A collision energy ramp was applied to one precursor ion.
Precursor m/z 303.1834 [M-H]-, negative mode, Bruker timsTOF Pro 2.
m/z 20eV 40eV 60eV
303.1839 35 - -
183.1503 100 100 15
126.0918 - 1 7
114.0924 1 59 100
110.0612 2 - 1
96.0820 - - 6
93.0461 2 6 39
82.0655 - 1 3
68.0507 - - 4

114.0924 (C6H12NO-) becomes the base peak at high energy, while 183.1503 (C10H19N2O-) holds that role at low energy.
FRAGMENTS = 183.1503 C10H19N2O-; 114.0924 C6H12NO-; 93.0461 C5H5N2-
FORMULA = C16H24N4O2
SMILES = CC(C)CNC(=O)C1CCCN(C(=O)Nc2ccncc2)C1
